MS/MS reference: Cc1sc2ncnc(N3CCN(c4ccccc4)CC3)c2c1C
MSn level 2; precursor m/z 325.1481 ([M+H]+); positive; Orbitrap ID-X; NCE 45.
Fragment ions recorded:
{"msms": {"206.075": [100, "C10H12N3S+"],"325.148": [15, "C18H21N4S+"],"165.048": [10, "C8H9N2S+"],"232.090": [6, "C12H14N3S+"],"120.081": [6, "C8H10N+"],"148.087": 4,"179.064": 4,"146.096": [2, "C10H12N+"]}}
